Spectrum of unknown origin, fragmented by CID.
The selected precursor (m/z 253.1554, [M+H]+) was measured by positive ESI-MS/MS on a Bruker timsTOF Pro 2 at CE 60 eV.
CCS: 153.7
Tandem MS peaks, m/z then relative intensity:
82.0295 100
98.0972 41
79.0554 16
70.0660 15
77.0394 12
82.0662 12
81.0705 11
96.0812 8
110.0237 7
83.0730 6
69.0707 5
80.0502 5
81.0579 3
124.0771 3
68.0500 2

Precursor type [M+H]+; M(neutral) = 253.1554 - 1.0073 = 252.1481 Da.
10 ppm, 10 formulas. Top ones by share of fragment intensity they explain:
C10H21FN2O4 -1.6 ppm, 82%
C13H20N2O3 +2.9 ppm, 100%
C11H17FN6 -6.9 ppm, 55%
C13H20N2O3 was retained as the molecular formula: +2.9 ppm, RDBE 5, best fragment agreement.
My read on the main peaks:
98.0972 C6H12N+, loss of C7H9NO3
82.0662 C5H8N+, loss of C8H13NO3
82.0295 C4H4NO+, loss of C9H17NO2
81.0705 C6H9+, loss of C7H12N2O3
79.0554 C6H7+, loss of C7H14N2O3
77.0394 C6H5+, loss of C7H16N2O3
70.0660 C4H8N+, loss of C9H13NO3
Substructure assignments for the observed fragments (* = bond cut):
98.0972 *CC1CCCN(*)C1
82.0662 *C1CCCN(*)C1
82.0295 *Cc1ccon1
Top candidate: 1-[3-(ethoxymethyl)piperidin-1-yl]-2-(1,2-oxazol-3-yl)ethan-1-one, C13H20N2O3, SMILES CCOCC1CCCN(C(=O)Cc2ccon2)C1
